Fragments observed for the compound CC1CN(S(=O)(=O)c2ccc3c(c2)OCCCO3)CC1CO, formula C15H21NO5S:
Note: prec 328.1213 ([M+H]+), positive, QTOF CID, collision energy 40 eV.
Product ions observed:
91.0549  7 = C7H7+
107.0132  51 = C6H3O2+
114.0918  7 = C6H12NO+
121.0294  6 = C7H5O2+
149.0602  100 = C9H9O2+
165.0551  13
177.0663  15
213.0224  9 = C9H9O4S+
